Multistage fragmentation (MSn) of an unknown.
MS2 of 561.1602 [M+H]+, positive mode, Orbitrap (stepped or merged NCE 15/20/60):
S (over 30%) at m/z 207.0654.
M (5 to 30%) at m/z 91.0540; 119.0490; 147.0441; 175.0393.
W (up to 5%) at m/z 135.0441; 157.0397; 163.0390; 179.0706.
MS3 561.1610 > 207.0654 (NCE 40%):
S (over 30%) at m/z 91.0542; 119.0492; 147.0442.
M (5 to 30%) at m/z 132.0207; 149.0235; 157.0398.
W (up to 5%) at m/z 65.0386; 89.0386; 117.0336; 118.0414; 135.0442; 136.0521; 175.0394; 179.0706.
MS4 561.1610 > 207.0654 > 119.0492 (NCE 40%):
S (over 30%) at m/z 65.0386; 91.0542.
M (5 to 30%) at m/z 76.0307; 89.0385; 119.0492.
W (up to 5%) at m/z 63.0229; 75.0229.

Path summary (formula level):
C27H29O13+ -(C16H18O9)-> C11H11O4+ -(C3H4O3)-> C8H7O+
Proposed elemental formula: C27H28O13
State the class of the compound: Organic oxygen compounds > Organooxygen compounds > Alcohols and polyols
What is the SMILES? COc1cc(C=CC(=O)OC2C(O)CC(O)(C(=O)O)CC2OC(=O)C=Cc2ccc(O)c(O)c2)cc(OC)c1O
Best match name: 5-O-caffeoyl-4-O-sinapoylquinic acid
